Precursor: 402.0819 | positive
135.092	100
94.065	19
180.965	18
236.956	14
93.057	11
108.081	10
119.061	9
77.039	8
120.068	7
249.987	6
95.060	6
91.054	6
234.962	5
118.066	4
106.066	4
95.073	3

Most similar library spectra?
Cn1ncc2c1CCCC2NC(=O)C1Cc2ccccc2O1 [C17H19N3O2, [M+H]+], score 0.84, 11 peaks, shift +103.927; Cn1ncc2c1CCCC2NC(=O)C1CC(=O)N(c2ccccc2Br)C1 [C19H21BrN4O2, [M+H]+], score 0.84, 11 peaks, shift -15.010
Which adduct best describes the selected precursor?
[M+H]+
neutral_monoisotopic_mass:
401.0739
What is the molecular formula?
C19H20BrN3O2
What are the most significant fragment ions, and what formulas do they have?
236.956 C10H6BrO2+; 180.965 C8H6Br+; 135.092 C8H11N2+; 94.065 C6H8N+; 93.057 C6H7N+
Marker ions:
77.039 = phenyl
Functional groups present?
amide; benzene ring; furan; pyrazole; aryl bromide
Structural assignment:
c1c(Br)cc2cc(C(=O)N(C)C3CCCc4c3cnn4C)oc2c1C
Instrument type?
Bruker timsTOF Pro 2
Which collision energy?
60 eV
Collision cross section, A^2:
196.3
